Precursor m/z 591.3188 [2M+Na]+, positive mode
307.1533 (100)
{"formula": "C16H20N4O", "instrument": "Bruker timsTOF Pro 2", "collision_energy": "stepped 20/40/60 eV", "ccs": "236.3"}
